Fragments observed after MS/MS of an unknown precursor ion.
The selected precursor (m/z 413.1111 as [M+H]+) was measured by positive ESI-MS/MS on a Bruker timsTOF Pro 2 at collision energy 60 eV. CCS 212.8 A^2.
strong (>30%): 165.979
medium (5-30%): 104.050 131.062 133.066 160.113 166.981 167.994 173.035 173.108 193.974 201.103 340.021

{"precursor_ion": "C20H21N4O2S2+", "formula": "C20H20N4O2S2", "rdbe": "13", "smiles": "NC(=O)c1ccc(NC(=O)c2cnc(-c3ccsc3)s2)cc1N1CCCCC1"}
